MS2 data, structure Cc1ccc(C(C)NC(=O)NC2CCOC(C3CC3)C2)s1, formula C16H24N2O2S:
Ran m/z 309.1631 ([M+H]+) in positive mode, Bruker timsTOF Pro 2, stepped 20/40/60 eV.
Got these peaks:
79.0550 ... 11% C6H7+
91.0548 ... 12% C7H7+
97.0115 ... 18% C5H5S+
107.0862 ... 9% C8H11+
125.0428 ... 100% C7H9S+
125.0969 ... 7% C8H13O+
185.1290 ... 9% C9H17N2O2+
309.1634 ... 5% C16H25N2O2S+
CCS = 172.6
